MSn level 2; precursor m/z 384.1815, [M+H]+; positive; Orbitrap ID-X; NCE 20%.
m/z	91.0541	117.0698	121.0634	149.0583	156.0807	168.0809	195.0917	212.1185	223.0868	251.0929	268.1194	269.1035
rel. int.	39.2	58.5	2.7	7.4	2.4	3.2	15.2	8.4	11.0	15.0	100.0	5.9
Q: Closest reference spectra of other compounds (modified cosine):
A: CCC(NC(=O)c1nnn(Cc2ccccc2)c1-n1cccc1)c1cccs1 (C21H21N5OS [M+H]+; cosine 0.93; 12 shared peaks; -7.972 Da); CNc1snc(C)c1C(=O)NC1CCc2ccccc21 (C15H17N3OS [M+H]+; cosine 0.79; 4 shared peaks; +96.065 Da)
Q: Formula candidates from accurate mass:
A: C15H31ClN3O4P (+0.4 ppm), C15H25N7O3S (+0.7 ppm), C23H21N5O (-1.0 ppm), C12H23F6N5O2 (-3.6 ppm); 31 CHNOPSFCl formulas within 5 ppm
Q: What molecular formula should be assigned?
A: C23H21N5O
Q: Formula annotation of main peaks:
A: 268.1194 C14H14N5O+; 251.0929 C14H11N4O+; 117.0698 C9H9+; 91.0541 C7H7+
Q: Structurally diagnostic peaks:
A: 91.0541 = benzyl/tropylium
Q: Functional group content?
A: amide; benzene ring
Q: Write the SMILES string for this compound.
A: O=C(NC1CCc2ccccc21)c1nnn(Cc2ccccc2)c1-n1cccc1
